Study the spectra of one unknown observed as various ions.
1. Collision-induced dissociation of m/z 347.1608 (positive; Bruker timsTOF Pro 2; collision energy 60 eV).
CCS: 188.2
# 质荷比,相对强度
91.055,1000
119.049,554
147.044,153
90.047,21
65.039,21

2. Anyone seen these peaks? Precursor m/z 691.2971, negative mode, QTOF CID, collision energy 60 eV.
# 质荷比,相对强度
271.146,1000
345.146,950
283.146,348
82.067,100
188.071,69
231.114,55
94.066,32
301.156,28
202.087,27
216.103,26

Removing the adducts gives 346.1535 from 347.1608 as [M+H]+, 346.1522 from 691.2971 as [2M-H]-.
1. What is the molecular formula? C18H22N2O5
2. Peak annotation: from the [2M-H]- precursor, 345.146 C18H21N2O5-, 283.146 C17H19N2O2-, 271.146 C16H19N2O2-, 188.071 C11H10NO2-, 82.067 C5H8N-
3. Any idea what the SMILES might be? O=C(c1ccc2c(c1)COC2)N1CCN(C2(C(=O)O)CCOC2)CC1
